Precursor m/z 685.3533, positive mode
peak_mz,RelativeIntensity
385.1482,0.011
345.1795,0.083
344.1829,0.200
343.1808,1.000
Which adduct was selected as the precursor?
[2M+H]+
Best-fit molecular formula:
C15H26N4O3S
Instrument:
Bruker timsTOF Pro 2
Collision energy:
20 eV
CCS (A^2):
258.1
